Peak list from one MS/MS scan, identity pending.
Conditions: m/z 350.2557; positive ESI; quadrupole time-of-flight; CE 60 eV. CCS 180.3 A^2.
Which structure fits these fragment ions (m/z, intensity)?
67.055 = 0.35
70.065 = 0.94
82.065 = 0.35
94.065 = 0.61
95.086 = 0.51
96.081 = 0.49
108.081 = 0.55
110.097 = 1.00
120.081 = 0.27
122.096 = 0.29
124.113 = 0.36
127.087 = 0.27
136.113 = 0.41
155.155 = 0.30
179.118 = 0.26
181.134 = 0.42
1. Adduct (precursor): [M+H]+
2. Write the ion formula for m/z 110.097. C7H12N+
3. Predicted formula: C18H31N5O2
4. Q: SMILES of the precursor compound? CC(C)c1noc(CCCNC(=O)N2CCCC3CN(C)CCC32)n1
